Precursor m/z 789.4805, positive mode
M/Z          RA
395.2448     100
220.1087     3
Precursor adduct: [2M+H]+. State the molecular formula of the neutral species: C23H30N4O2. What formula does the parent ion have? C46H61N8O4+. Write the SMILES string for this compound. c1c(C2C(C(=O)N3CCC(Cc4ccccc4)CC3)CCC(=O)N2C)cnn1C. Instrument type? Bruker timsTOF Pro 2. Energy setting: 20 eV. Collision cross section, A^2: 286.4.
